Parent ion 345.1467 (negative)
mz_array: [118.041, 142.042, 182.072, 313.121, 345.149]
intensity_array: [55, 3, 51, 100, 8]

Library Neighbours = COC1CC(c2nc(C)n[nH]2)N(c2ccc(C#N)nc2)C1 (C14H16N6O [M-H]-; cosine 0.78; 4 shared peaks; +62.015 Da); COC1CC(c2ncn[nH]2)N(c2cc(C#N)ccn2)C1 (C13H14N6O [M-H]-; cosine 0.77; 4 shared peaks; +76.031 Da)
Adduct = [M-H]-
Formula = C19H18N6O
Fragments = 313.121 C18H13N6-; 182.072 C11H8N3-; 118.041 C6H4N3-
Smiles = COC1CC(c2nc(-c3cccnc3)c[nH]2)N(c2ncccc2C#N)C1
Instrument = Bruker timsTOF Pro 2
Collision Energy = stepped 20/40/60 eV
Ccs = 196.8
